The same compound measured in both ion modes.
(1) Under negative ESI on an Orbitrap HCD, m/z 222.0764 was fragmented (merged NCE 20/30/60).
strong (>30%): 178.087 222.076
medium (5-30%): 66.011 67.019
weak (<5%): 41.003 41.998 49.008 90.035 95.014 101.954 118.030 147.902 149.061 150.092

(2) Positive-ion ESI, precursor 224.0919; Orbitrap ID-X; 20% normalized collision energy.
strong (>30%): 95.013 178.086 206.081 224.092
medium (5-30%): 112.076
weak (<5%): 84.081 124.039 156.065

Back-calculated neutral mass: 223.0837 from 222.0764 as [M-H]-, 223.0846 from 224.0919 as [M+H]+.
What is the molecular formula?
C11H13NO4
Assigned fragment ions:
from the [M+H]+ precursor, 206.081 C11H12NO3+, 178.086 C10H12NO2+, 112.076 C6H10NO+, 95.013 C5H3O2+
Give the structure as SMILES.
O=C(O)C1CCN(C(=O)c2ccco2)CC1
